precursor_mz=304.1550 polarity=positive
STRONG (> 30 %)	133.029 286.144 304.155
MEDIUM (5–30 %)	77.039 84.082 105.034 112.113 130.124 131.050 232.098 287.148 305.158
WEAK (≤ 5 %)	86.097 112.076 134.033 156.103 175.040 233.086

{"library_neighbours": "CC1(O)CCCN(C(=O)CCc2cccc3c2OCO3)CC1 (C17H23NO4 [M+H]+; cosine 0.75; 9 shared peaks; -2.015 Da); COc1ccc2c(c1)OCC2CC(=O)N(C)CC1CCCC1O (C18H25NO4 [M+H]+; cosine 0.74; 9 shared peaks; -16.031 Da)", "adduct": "[M+H]+", "candidate_formulas": "C17H21NO4 (+2.2 ppm), C15H18FN5O (-6.0 ppm), C14H25NO4S (-8.9 ppm); 23 CHNOPSFCl formulas within 10 ppm", "formula": "C17H21NO4", "fragments": "286.144 C17H20NO3+, 232.098 C13H14NO3+, 133.029 C8H5O2+, 131.050 C9H7O+, 130.124 C7H16NO+, 112.113 C7H14N+, 105.034 C7H5O+, 84.082 C5H10N+", "smiles": "CC1(C)CN(C(=O)CC2OC(=O)c3ccccc32)CCCO1", "name": "3-[2-(2,2-dimethyl-1,4-oxazepan-4-yl)-2-oxoethyl]-1,3-dihydro-2-benzofuran-1-one", "instrument": "Bruker timsTOF Pro 2", "collision_energy": "20/40/60 eV combined", "ccs": "171.2"}
